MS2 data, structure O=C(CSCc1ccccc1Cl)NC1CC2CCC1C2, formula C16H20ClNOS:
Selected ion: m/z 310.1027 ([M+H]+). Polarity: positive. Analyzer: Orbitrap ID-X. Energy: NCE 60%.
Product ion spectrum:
m/z 67.054 (9) "C5H7+" | 95.085 (33) "C7H11+" | 125.015 (100) "C7H6Cl+".
